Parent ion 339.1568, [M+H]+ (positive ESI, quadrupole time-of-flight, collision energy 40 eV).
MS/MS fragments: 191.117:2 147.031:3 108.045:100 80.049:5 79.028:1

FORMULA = C17H18N6O2
FRAGMENTS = 108.045 C6H6NO+; 80.049 C5H6N+
GROUPS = amide, piperidine, pyrimidine
SMILES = Cn1cccc1C(=O)N1CCCCC1c1nc(-c2ncccn2)no1
